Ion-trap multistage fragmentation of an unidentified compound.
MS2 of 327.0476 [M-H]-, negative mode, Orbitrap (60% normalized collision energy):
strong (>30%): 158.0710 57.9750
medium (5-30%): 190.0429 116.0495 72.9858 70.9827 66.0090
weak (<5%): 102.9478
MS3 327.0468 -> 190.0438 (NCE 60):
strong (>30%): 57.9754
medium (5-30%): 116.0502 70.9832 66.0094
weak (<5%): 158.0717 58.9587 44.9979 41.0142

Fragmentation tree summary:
C16H12ClN4S- -(C7H4ClN)-> C9H8N3S-
FORMULA	C16H13ClN4S
SMILES	Clc1ccccc1C1Nn2c(Cc3ccccc3)nnc2S1
